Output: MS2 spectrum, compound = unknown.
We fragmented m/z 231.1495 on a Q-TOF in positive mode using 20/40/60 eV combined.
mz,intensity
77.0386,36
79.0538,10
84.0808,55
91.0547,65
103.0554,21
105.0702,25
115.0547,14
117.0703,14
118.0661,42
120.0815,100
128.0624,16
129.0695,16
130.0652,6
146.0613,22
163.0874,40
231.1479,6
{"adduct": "[M+H-H2O]+", "formula": "C14H20N2O2", "smiles": "CC1CC(NC(=O)NCc2cccc(CO)c2)C1", "name": "1-{[3-(hydroxymethyl)phenyl]methyl}-3-(3-methylcyclobutyl)urea"}
